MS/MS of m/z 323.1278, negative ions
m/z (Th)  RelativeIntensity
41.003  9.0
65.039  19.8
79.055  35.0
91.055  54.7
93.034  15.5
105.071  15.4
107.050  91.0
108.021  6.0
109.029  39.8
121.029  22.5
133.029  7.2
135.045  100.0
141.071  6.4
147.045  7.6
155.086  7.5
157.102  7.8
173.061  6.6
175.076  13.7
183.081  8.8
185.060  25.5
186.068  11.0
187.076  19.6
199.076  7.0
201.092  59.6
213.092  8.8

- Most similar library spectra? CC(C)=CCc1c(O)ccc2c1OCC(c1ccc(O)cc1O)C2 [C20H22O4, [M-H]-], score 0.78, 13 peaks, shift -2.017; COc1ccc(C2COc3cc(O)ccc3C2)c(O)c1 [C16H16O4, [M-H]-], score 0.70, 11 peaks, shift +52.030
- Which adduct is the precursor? [M-H]-
- Which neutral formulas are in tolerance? C14H21N4O3P (-0.2 ppm), C15H29ClOS2 (+0.7 ppm), C10H21ClF4N4O (+3.3 ppm), C20H20O4 (-3.3 ppm); 27 CHNOPSFCl formulas within 5 ppm
- Suggest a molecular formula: C20H20O4
- Which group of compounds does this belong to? Phenylpropanoids and polyketides > Isoflavonoids > Pyranoisoflavonoids
- State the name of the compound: Glabridin
- Inferred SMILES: CC1(C)C=Cc2c(ccc3c2OCC(c2ccc(O)cc2O)C3)O1
- Typical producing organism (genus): Glycyrrhiza
- Which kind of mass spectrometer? Orbitrap ID-X
- CE: 60% (normalized)
